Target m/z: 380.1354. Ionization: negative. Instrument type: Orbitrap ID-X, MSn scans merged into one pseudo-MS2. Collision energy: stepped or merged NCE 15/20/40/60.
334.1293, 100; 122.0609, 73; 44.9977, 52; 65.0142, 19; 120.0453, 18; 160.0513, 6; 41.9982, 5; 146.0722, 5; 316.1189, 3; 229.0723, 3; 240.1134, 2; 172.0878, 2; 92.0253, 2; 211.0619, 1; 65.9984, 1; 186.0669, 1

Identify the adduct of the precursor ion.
[M+HCOO]-
State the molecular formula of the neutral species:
C18H17N5O2
Parent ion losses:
CH2O2 (formic acid from the adduct) to 334.1293
Putative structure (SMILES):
Cc1ccc(O)cc1Nc1ccnc(Nc2cccc(C(N)=O)c2)n1
Name:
Lck inhibitor 2
